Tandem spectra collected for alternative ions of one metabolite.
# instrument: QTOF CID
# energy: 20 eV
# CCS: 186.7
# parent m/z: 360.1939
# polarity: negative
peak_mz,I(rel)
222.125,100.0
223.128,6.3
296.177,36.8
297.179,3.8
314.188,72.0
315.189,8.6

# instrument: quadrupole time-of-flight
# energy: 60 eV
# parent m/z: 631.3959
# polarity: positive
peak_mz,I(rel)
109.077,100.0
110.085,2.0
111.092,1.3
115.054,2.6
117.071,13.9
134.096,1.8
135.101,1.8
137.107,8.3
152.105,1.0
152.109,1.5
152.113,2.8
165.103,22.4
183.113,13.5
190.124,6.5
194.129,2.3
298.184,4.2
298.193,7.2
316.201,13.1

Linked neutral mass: 315.1957 from 360.1939 as [M+HCOO]-, 315.1943 from 631.3959 as [2M+H]+
FORMULA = C18H25N3O2
FRAGMENTS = from the [2M+H]+ precursor, 316.201 C18H26N3O2+, 165.103 C9H13N2O+, 137.107 C8H13N2+, 117.071 C9H9+, 109.077 C6H9N2+
NAME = 3-(3,5-dimethyl-1H-pyrazol-4-yl)-N-(2-hydroxy-3-phenylpropyl)-2-methylpropanamide
SMILES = Cc1n[nH]c(C)c1CC(C)C(=O)NCC(O)Cc1ccccc1
